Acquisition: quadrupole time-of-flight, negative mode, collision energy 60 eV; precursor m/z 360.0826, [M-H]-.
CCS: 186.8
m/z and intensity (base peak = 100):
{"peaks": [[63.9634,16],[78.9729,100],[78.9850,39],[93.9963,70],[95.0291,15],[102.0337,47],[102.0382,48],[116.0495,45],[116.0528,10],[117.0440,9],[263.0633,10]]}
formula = C17H16FN3O3S
smiles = O=C(CN(c1ccc(C#N)cc1)S(C)(=O)=O)NCc1ccc(F)cc1
name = 2-[N-(4-cyanophenyl)methanesulfonamido]-N-[(4-fluorophenyl)methyl]acetamide
